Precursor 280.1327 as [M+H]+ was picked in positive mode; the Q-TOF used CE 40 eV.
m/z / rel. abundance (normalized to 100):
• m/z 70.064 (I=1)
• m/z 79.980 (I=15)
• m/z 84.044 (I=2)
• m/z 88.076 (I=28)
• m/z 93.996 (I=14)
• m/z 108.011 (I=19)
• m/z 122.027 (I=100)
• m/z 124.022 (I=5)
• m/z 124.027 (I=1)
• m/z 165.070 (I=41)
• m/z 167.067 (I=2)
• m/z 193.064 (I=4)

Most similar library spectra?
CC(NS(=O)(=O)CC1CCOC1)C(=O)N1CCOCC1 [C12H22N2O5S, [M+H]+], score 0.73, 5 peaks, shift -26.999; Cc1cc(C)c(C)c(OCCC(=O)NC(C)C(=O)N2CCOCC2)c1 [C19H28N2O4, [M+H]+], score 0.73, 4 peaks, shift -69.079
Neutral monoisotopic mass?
279.1253
What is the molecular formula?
C10H21N3O4S
Anyone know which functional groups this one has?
amide; sulfonamide; morpholine
Deduced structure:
CCNC(=O)CN(CC)S(=O)(=O)N1CCOCC1
